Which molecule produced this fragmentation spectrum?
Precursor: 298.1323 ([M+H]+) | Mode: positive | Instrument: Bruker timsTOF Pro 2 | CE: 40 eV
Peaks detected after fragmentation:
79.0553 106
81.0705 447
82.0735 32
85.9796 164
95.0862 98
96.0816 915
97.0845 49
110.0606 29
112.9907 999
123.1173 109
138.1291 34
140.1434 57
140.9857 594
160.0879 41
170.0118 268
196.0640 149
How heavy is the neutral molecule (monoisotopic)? 297.1244
Formula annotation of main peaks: 196.0640 C9H11ClN3+, 170.0118 C6H5ClN3O+, 140.9857 C5H2ClN2O+, 123.1173 C9H15+, 112.9907 C4H2ClN2+, 96.0816 C6H10N+, 81.0705 C6H9+, 79.0553 C6H7+
What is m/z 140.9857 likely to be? C5H2ClN2O+
What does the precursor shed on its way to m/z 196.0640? C5H10O2
Predicted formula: C14H20ClN3O2
Which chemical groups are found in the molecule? amide; alcohol; pyrrolidine; pyrimidine; aryl chloride
Any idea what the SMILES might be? CC(C)CC1(CO)CCCN1C(=O)c1ncncc1Cl
